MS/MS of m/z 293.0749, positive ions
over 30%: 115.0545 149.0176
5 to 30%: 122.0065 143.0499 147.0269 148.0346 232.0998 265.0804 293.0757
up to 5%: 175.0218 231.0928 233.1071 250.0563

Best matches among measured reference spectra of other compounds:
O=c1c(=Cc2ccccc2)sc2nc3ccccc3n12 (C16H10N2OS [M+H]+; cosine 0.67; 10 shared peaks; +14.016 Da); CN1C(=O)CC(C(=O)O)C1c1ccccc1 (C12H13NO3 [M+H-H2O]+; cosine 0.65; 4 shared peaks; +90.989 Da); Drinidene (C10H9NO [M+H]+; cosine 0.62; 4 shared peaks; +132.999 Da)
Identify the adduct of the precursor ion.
[M+H]+
Identify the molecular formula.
C17H12N2OS
Annotate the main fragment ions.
265.0804 C16H13N2S+, 250.0563 C15H10N2S+
Losses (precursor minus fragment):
CO (carbon monoxide) to 265.0804
Q: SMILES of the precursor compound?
Cc1ccccc1C=c1sc2nc3ccccc3n2c1=O
Instrument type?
Bruker timsTOF Pro 2
CE:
40 eV
Collision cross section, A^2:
166.2
